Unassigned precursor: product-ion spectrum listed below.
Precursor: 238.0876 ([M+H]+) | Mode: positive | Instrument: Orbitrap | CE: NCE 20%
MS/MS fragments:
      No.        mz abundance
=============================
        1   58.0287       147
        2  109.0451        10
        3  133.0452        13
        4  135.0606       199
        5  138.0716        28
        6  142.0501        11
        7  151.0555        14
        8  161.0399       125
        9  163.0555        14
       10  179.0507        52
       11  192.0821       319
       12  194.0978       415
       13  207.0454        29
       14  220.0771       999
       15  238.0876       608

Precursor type [M+H]+; M(neutral) = 238.0876 - 1.0073 = 237.0803 Da.
Formula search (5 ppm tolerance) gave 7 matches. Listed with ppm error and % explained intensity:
C12H12FNO3 +0.9 ppm, 100%
C9H13F2NO4 -4.0 ppm, 7%
C7H13ClFN5O +4.5 ppm, 8%
Under C12H12FNO3, m/z 194.0978 reads as C11H13FNO+; under C7H13ClFN5O it has no valid formula.
Fragment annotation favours C12H12FNO3, with a +0.9 ppm error and RDBE of 7.
Main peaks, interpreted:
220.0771 C12H11FNO2+, loss of water (H2O)
194.0978 C11H13FNO+, loss of carbon dioxide (CO2)
192.0821 C11H11FNO+, loss of formic acid (or H2O + CO) (CH2O2)
179.0507 C10H8FO2+, loss of C2H5NO
161.0399 C10H6FO+, loss of C2H7NO2
135.0606 C9H8F+, loss of C3H5NO3
58.0287 C2H4NO+, loss of C10H9FO2
Output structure CN1C(=O)CC(C(=O)O)C1c1ccc(F)cc1, formula C12H12FNO3.
